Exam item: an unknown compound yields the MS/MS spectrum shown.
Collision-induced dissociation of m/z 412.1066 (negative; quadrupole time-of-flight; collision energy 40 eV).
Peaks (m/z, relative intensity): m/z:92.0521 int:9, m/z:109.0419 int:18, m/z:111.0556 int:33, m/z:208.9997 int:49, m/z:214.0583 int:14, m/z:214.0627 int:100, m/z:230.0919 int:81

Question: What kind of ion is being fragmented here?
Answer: [M-H]-
Question: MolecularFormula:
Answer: C21H20ClN3O4
Question: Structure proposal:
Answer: C(=O)(Cc1ccc(Cl)cc1)OCC(=O)Nc1c(C)n(C)n(-c2ccccc2)c1=O
